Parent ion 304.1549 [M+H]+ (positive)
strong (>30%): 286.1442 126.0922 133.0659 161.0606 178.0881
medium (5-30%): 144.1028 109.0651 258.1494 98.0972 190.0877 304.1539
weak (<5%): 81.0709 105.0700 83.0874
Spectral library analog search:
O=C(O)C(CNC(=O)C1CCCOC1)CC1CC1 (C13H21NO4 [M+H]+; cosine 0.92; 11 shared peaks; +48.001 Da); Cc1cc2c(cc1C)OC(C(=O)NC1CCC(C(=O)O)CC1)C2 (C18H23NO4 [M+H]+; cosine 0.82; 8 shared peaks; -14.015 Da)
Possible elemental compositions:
C17H21NO4 (+1.9 ppm), C10H18F5N5 (-2.0 ppm), C18H17N5 (-2.5 ppm), C11H22N5O3P (+5.3 ppm); 23 CHNOPSFCl formulas within 10 ppm
Elemental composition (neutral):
C17H21NO4
Q: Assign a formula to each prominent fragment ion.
286.1442 C17H20NO3+, 258.1494 C16H20NO2+, 178.0881 C10H12NO2+, 161.0606 C10H9O2+, 144.1028 C7H14NO2+, 133.0659 C9H9O+, 126.0922 C7H12NO+, 109.0651 C7H9O+
What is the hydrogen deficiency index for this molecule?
8
Functional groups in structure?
carboxylic acid, amide, benzene ring
Putative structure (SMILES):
O=C(O)C(CNC(=O)C1COc2ccccc2C1)CC1CC1
Which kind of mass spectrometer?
Bruker timsTOF Pro 2
Which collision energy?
20 eV
Collision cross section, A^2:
166.4
